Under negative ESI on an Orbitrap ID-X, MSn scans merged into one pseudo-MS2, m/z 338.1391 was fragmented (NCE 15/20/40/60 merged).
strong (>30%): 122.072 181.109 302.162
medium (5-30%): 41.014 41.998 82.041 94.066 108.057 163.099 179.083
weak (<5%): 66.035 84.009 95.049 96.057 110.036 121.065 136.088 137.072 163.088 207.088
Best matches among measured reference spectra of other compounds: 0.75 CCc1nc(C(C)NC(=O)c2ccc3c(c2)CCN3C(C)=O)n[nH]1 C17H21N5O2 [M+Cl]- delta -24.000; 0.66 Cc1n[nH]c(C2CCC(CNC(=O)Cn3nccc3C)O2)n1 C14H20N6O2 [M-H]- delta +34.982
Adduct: [M+Cl]-
Possible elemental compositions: C15H21N5O2 (+0.6 ppm), C15H29NOS2 (+2.1 ppm), C12H25ClF3N3 (+2.6 ppm), C14H25NO6 (+5.0 ppm); 10 CHNOPSFCl formulas within 5 ppm
What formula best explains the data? C15H21N5O2
SMILES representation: Cc1cc(C)c(C(=O)NCC2CCC(c3n[nH]c(C)n3)O2)[nH]1
